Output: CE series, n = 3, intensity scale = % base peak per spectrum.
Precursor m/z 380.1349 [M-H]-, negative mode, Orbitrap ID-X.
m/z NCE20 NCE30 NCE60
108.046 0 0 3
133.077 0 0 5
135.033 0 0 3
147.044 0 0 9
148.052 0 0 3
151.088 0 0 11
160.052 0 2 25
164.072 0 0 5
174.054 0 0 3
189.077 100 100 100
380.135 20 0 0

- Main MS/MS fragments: 160.052 C8H6N3O-
- Which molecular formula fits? C19H19N5O4
- Structure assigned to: ethyl 4-({[9-oxo-1,5,6,9-tetrahydropyrazolo[1,5-a]pyrido[4,3-d]pyrimidin-7(8H)-yl]carbonyl}amino)benzoate
- Please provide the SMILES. CCOC(=O)c1ccc(NC(=O)N2CCc3nc4cc[nH]n4c(=O)c3C2)cc1
